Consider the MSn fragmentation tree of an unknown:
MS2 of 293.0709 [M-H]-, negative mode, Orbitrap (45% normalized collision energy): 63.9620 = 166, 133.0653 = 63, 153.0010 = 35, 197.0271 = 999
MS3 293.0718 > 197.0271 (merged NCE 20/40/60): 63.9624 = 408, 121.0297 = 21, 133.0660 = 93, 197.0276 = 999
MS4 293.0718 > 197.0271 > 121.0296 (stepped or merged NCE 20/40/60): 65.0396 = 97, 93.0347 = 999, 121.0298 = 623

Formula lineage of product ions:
C12H13N4O3S- -(C3H4N4)-> C9H9O3S-
FORMULA: C12H14N4O3S
SMILES: Cn1nncc1NS(=O)(=O)c1ccc2c(c1)CCCO2
